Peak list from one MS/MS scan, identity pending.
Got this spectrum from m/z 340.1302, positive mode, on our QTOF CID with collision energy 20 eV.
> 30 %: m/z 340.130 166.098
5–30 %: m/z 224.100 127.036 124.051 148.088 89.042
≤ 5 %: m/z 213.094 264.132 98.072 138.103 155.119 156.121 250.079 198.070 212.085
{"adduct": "[M+H]+", "neutral_mass": "339.1217", "precursor_ion": "C16H20F2N3OS+", "fragments": "224.100 C11H12F2N3+, 166.098 C8H12N3O+, 127.036 C7H5F2+", "formula": "C16H19F2N3OS", "rdbe": "8", "groups": "amide; thioether; benzene ring; pyrazole; aryl fluoride", "name": "N-{1-[(2,5-difluorophenyl)methyl]-4-methyl-1H-pyrazol-5-yl}-2-(methylsulfanyl)butanamide", "smiles": "CCC(SC)C(=O)Nc1c(C)cnn1Cc1cc(F)ccc1F"}
